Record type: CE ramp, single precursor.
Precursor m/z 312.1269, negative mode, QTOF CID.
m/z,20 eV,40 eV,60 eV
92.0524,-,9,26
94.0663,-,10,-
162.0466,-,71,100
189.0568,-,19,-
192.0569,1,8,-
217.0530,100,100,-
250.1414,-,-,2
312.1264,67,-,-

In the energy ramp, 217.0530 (C10H6FN4O-) starts as the base peak and 162.0466 (C8H5FN3-) ends as it.
adduct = [M-H]-
formula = C16H16FN5O
smiles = N#CC1(C(=O)NCc2nc(-c3ccc(F)cc3)n[nH]2)CCCC1
